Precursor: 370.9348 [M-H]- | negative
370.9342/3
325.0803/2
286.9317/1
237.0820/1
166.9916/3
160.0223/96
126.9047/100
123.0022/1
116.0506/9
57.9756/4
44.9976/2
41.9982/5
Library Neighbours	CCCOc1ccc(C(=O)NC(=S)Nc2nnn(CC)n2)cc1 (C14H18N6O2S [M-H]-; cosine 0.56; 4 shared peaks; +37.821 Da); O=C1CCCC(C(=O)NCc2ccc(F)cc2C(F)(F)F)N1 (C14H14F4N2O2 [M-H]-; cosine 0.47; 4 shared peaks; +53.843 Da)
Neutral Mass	371.9429
Formula	C12H9IN2O2S
Fragments	126.9047 I-, 41.9982 CNO-
Diagnostic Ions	126.9047 = iodide, 41.9982 = cyanate
Smiles	c1ccsc1C(=O)NNC(=O)c1ccccc1I
Name	2-iodo-N'-(2-thienylcarbonyl)benzohydrazide
Instrument	Orbitrap ID-X, MSn scans merged into one pseudo-MS2
Collision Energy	merged NCE 20/30/40/60
